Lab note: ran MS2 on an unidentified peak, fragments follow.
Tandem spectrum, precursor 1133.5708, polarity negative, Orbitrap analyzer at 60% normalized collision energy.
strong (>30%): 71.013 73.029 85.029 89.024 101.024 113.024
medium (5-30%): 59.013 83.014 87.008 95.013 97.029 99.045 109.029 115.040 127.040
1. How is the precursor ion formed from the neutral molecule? [M+HCOO]-
2. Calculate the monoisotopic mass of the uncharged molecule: 1088.5767
3. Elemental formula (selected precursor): C55H89O24-
4. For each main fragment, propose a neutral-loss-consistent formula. 113.024 C5H5O3-; 101.024 C4H5O3-; 99.045 C5H7O2-; 89.024 C3H5O3-; 85.029 C4H5O2-; 73.029 C3H5O2-; 71.013 C3H3O2-; 59.013 C2H3O2-
5. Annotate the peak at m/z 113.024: C5H5O3-
6. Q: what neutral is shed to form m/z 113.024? C50H84O21
7. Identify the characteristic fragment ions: 113.024 = hexuronic-acid or hexose ring fragment, 59.013 = acetate or sugar cross-ring ion
8. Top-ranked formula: C54H88O22
9. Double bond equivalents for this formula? 11
10. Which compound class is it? Terpene glycosides
11. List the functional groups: alcohol; glycoside
12. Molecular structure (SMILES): CC1OC(OC2C(OC3CCC4(C)C(CCC5(C)C4C=CC46OCC7(CCC(C)(C)CC74)C(OC4OC(C)C(O)C(O)C4O)CC56C)C3(C)CO)OC(CO)C(O)C2OC2OC(CO)C(O)C(O)C2O)C(O)C(O)C1O
